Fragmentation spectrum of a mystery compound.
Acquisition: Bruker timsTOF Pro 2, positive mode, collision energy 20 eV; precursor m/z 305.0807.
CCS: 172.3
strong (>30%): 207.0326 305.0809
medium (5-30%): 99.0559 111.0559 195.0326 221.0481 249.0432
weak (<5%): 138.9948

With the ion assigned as [M+H]+, the free molecule has mass 305.0807 - 1.0073 = 304.0734.
Of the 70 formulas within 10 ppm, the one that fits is C14H13ClN4O2 (+2.4 ppm, RDBE 10).
Fragments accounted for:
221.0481 C11H10ClN2O+, loss of C3H4N2O
207.0326 C10H8ClN2O+, loss of C4H6N2O
195.0326 C9H8ClN2O+, loss of C5H6N2O
111.0559 C5H7N2O+, loss of C9H7ClN2O
99.0559 C4H7N2O+, loss of C10H7ClN2O
Fragmentation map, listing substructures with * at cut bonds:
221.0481 *CCCc1nnc(-c2cccc(Cl)c2)o1
207.0326 *CCc1nnc(-c2cccc(Cl)c2)o1
195.0326 *Cc1nnc(-c2cccc(Cl)c2)o1
111.0559 *CCc1nc(C)no1
The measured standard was 2-(3-chlorophenyl)-5-[3-(3-methyl-1,2,4-oxadiazol-5-yl)propyl]-1,3,4-oxadiazole (C14H13ClN4O2), SMILES c1(-c2cccc(Cl)c2)nnc(CCCc2nc(C)no2)o1.
